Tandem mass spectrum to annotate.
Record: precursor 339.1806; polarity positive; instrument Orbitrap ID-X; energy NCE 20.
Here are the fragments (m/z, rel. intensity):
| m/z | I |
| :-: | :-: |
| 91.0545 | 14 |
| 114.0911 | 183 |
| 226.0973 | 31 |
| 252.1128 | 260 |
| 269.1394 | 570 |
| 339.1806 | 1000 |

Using [M+H]+, the arithmetic 339.1806 - 1.0073 gives 338.1733 Da for M.
20 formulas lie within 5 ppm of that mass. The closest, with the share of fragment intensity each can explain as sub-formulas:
C11H26N6O4S -0.9 ppm, 99%
C9H20F2N10O2 -1.6 ppm, 100%
C12H19FN10O +1.7 ppm, 100%
C19H22N4O2 -2.8 ppm, 100%
C10H24FN8O2P -3.1 ppm, 100%
Result: C19H22N4O2 (-2.8 ppm, RDBE 11). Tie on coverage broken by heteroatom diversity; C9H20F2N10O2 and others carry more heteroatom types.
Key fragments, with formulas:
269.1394 C15H17N4O+, loss of C4H6O
252.1128 C15H14N3O+, loss of C4H9NO
226.0973 C13H12N3O+, loss of C6H11NO
114.0911 C6H12NO+, loss of C13H11N3O
Cleavage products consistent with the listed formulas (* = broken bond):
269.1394 *NCCn1c(=O)n(Cc2ccccc2)c2cccnc21
252.1128 *CCn1c(=O)n(Cc2ccccc2)c2cccnc21
226.0973 *n1c(=O)n(Cc2ccccc2)c2cccnc21
114.0911 *CCNC(=O)CCC
Confirmed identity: N-(2-{1-BENZYL-2-OXO-1H,2H,3H-IMIDAZO[4,5-B]PYRIDIN-3-YL}ETHYL)BUTANAMIDE, C19H22N4O2, CCCC(=O)NCCn1c(=O)n(Cc2ccccc2)c2cccnc21
